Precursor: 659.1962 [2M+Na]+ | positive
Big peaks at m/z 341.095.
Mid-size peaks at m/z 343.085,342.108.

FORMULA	C16H18N2O3S
INSTRUMENT	Bruker timsTOF Pro 2
COLLISION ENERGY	40 eV
CCS	244.6
